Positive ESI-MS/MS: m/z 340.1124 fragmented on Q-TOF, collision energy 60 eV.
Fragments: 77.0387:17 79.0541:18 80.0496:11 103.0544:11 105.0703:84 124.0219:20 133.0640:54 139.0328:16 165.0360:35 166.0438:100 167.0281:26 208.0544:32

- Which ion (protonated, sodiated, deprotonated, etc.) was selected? [M+H]+
- Top-ranked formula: C18H17N3O2S
- Report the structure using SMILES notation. CC(=O)Nc1ccc2nc(NC(=O)Cc3ccc(C)cc3)sc2c1
